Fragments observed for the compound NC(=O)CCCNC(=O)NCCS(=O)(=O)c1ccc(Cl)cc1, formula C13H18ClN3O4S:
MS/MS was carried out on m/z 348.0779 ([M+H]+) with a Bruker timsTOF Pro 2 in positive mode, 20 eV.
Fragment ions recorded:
86.0601 21 C4H8NO+
103.0859 3 C4H11N2O+
112.0400 5 C5H6NO2+
129.0661 17 C5H9N2O2+
156.0119 3
220.0200 100 C8H11ClNO2S+
239.0853 8 C11H15N2O2S+
331.0519 5 C13H16ClN2O4S+
CCS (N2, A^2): 176.4
